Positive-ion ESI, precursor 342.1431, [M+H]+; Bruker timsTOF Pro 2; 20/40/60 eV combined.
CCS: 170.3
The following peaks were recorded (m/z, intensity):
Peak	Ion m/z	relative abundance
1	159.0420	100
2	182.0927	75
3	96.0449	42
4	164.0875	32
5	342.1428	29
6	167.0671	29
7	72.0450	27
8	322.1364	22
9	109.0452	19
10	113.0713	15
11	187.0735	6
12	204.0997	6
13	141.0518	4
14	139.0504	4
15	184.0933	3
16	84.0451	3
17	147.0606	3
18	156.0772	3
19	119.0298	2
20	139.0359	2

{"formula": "C16H18F3N3O2", "smiles": "Cc1cc(CNC(=O)NC(C)Cc2ccc(C(F)(F)F)cc2)on1"}
